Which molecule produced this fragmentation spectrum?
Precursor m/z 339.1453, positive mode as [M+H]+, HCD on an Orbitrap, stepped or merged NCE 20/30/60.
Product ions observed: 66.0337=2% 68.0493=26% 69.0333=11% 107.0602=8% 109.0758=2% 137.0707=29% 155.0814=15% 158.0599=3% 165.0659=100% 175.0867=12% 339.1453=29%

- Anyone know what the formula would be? C18H18N4O3
- Tentative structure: Cc1ncn(CC(=O)NCc2cncc(-c3ccco3)c2)c(=O)c1C
